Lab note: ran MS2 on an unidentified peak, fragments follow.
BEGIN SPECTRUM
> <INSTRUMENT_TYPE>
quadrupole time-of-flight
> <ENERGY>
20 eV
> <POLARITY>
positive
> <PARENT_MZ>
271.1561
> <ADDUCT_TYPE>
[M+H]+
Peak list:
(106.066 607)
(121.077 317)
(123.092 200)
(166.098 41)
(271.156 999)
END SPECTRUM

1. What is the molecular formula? C15H18N4O
2. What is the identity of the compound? N-[2-(pyridin-2-yl)ethyl]-4,5,6,7-tetrahydro-1H-indazole-4-carboxamide
3. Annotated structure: O=C(NCCc1ccccn1)C1CCCc2[nH]ncc21
